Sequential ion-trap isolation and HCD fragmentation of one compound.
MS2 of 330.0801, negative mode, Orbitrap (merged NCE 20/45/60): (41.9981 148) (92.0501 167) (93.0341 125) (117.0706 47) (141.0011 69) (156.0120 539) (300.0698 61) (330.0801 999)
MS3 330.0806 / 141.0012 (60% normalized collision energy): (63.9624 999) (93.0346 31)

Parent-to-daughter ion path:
C17H16NO4S-, minus C11H11NO2 gives C6H5O2S-
Adduct: [M-H]-
Formula: C17H17NO4S
Smiles: O=C(CC1OCCc2ccccc21)NS(=O)(=O)c1ccccc1
